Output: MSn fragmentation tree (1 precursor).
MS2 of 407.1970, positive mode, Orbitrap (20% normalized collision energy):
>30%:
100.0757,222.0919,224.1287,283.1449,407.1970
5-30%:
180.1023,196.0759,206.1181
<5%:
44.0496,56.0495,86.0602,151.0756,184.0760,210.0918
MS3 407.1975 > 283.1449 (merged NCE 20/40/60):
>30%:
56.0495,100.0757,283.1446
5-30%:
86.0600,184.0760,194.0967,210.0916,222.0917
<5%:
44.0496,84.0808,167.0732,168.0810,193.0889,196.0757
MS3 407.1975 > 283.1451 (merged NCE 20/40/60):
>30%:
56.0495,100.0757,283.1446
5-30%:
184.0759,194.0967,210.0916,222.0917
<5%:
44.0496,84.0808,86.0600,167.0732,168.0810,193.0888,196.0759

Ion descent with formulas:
C24H27N2O4+ -(C7H8O2)-> C17H19N2O2+
C24H27N2O4+ -(C7H8O2)-> C17H19N2O2+
Adduct: [M+H]+
Formula: C24H26N2O4
Name: carvedilol
Smiles: COc1ccccc1OCCNCC(O)COc1cccc2[nH]c3ccccc3c12
